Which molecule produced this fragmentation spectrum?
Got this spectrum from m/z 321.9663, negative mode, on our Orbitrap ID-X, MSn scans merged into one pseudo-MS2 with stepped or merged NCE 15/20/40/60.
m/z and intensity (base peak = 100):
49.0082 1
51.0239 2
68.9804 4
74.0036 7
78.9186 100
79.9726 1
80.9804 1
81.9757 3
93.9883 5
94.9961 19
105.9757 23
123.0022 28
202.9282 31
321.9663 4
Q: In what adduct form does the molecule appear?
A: [M-H]-
Q: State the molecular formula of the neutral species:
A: C12H10BrN3OS
Q: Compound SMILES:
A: O=C(NN=Cc1ccc(Br)s1)Nc1ccccc1
